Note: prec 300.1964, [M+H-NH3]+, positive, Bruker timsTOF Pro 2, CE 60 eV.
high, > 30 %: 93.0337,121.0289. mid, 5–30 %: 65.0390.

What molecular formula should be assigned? C19H28N2O2
2D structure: NC(CNC(=O)c1ccc(OCC2CCCCC2)cc1)C1CC1
